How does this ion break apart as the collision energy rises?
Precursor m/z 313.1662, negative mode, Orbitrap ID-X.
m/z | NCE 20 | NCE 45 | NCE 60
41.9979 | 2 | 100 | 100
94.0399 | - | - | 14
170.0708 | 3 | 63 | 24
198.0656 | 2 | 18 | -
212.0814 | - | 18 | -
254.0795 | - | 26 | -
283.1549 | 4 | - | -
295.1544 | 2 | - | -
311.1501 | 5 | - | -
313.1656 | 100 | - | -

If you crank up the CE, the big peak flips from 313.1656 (C17H21N4O2-) to 41.9979 (CNO-).
1. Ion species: [M-H]-
2. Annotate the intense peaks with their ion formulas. 212.0814 C12H10N3O-, 198.0656 C11H8N3O-, 170.0708 C10H8N3-, 41.9979 CNO-
3. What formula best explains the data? C17H22N4O2
4. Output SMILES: CCC(C)C(CO)NC(=O)c1cccc(Nc2ncccn2)c1
